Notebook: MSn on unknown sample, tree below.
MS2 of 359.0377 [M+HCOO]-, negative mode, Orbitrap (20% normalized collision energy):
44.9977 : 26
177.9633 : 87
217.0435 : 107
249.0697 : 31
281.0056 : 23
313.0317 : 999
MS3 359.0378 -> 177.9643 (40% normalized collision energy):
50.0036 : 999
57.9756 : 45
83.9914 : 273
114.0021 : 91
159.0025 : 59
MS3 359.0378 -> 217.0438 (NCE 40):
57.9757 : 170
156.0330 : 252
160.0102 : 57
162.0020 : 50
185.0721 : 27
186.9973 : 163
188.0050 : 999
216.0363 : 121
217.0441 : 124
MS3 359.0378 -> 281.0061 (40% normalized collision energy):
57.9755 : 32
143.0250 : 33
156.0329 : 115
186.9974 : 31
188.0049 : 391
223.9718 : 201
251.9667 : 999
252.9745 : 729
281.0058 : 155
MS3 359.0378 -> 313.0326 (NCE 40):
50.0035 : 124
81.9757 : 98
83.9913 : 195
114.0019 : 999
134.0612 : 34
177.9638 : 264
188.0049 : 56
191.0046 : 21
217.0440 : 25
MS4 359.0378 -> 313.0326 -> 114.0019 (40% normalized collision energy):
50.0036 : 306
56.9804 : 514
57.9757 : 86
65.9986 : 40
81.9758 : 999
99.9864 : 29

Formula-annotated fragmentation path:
C13H15N2O6S2- -(C9H11NO3)-> C4H4NO3S2-
C13H15N2O6S2- -(C2H6O3)-> C11H9N2O3S2-
C13H15N2O6S2- -(CH2O2)-> C12H13N2O4S2- -(C8H9NO3S)-> C4H4NOS-
FORMULA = C12H14N2O4S2
SMILES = CCN(c1cccc(O)c1)S(=O)(=O)c1csnc1OC
